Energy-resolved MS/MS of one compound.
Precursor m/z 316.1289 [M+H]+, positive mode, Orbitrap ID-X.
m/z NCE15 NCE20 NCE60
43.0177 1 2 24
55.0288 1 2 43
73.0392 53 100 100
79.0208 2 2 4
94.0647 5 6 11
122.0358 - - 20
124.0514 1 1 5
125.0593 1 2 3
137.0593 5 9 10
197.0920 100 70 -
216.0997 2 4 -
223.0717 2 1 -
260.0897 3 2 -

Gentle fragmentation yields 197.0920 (C9H13N2O3+) as the main ion, while stronger fragmentation makes 73.0392 (C2H5N2O+) the main ion.
fragments	197.0920 C9H13N2O3+; 94.0647 C6H8N+; 73.0392 C2H5N2O+; 55.0288 C2H3N2+; 43.0177 C2H3O+
formula	C16H17N3O4
smiles	O=C(COc1ccccc1OC)NNC(=O)Nc1ccccc1
name	2-[(2-methoxyphenoxy)acetyl]-N-phenylhydrazinecarboxamide
